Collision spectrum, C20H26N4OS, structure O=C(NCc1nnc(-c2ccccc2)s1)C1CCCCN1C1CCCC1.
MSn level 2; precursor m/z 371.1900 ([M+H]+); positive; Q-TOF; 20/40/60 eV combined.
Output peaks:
> 84.0815, 0.42
> 152.1445, 0.96
> 303.1285, 0.08
> 371.1905, 1.00
CCS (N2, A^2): 192.2
